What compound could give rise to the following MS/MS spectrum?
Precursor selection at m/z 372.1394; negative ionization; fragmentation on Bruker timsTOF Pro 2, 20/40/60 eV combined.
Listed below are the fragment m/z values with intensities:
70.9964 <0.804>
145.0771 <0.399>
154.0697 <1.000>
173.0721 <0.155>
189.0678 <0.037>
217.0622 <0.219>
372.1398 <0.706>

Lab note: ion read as [M-H]-, so M = 372.1394 + 1.0073 = 373.1467 Da.
Accurate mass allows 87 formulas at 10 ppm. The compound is C19H23N3O3S (+1.8 ppm, 10 rings plus double bonds).
Observed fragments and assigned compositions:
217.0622 C11H9N2O3-, loss of C8H13NS
189.0678 C10H9N2O2-, loss of C9H13NOS
173.0721 C10H9N2O-, loss of C9H13NO2S
154.0697 C8H12NS-, loss of C11H10N2O3
145.0771 C9H9N2-, loss of C10H13NO3S
Candidate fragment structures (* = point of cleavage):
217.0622 *C(=O)NCc1cccc(N2CCOC2=O)c1
189.0678 *NCc1cccc(N2CCOC2=O)c1
154.0697 *c1sc(C(C)(C)C)nc1C
Final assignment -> 2-tert-butyl-4-methyl-N-{[3-(2-oxo-1,3-oxazolidin-3-yl)phenyl]methyl}-1,3-thiazole-5-carboxamide, C19H23N3O3S, Cc1nc(C(C)(C)C)sc1C(=O)NCc1cccc(N2CCOC2=O)c1
